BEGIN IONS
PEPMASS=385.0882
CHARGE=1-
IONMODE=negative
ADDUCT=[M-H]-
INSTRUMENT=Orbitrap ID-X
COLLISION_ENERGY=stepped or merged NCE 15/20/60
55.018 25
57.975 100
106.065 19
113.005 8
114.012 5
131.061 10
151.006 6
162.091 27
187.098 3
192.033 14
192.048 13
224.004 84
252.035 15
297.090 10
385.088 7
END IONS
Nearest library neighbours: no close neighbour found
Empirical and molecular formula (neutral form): C19H19ClN4OS
Peak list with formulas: 224.004 C9H7ClN3S-; 192.048 C10H10NOS-; 192.033 C9H7ClN3-; 106.065 C7H8N-; 55.018 C3H3O-
Total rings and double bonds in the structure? 12
Write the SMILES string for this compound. Cc1ccc(NC(=O)C(C)Sc2nnc(C)n2-c2cccc(Cl)c2)cc1
